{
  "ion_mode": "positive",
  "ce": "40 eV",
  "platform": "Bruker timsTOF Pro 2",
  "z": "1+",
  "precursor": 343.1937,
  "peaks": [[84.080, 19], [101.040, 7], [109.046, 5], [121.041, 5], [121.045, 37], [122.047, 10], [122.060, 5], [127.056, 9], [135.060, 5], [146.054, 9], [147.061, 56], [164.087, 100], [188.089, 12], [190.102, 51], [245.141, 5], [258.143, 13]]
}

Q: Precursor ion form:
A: [M+H]+
Q: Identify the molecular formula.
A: C19H23FN4O
Q: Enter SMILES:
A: O=C(NC1CC1)C(c1ccc(F)cc1)N1CCCC1Cn1cccn1
